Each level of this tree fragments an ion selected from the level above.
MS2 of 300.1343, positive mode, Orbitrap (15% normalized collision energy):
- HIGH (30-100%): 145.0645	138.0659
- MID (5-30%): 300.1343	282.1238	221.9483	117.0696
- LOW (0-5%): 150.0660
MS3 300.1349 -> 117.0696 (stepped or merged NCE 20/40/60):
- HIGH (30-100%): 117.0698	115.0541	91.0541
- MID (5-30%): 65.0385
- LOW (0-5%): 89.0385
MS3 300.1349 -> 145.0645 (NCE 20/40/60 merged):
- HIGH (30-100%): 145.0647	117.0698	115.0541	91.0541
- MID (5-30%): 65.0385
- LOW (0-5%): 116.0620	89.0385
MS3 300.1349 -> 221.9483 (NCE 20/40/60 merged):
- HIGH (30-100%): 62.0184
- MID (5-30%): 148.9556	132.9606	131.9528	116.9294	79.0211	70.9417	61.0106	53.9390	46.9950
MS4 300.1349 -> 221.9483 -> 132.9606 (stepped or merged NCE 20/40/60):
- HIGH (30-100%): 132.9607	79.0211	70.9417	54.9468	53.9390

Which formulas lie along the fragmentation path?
C16H18N3O3+ -(C7H9N3O3)-> C9H9+
C16H18N3O3+ -(C6H9N3O2)-> C10H9O+
adduct	[M+H]+
formula	C16H17N3O3
smiles	Cc1cc(C(=O)NCC(Cc2ccccc2)C(=O)O)ncn1
